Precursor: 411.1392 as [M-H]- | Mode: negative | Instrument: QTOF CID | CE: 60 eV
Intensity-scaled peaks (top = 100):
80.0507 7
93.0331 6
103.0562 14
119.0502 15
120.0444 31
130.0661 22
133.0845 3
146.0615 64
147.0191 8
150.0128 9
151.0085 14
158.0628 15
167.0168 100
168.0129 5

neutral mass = 412.1457
precursor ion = C22H23N2O4S-
fragments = 167.0168 C8H7O2S-, 146.0615 C9H8NO-, 120.0444 C7H6NO-
formula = C22H24N2O4S
rdbe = 12
groups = amide; sulfone; benzene ring; piperidine
smiles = O=C(NCc1ccc2c(c1)CCS2(=O)=O)C1CCCN(C(=O)c2ccccc2)C1
